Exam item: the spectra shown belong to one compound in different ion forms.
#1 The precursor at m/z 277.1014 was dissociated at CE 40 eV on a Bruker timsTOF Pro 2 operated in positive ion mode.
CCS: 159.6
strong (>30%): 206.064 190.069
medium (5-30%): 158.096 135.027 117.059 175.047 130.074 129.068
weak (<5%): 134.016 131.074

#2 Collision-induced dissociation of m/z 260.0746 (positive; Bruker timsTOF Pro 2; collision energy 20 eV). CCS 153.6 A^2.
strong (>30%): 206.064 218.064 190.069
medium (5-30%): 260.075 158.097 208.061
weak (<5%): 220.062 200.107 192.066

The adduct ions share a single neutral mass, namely 276.0941 from 277.1014 as [M+H]+; 276.0939 from 260.0746 as [M+H-NH3]+.
FORMULA: C14H16N2O2S
FRAGMENTS: from the [M+H-NH3]+ precursor, 218.064 C12H12NOS+, 206.064 C11H12NOS+, 190.069 C11H12NS+
SMILES: NC(=O)CCn1c(-c2ccccc2)c(CC)sc1=O
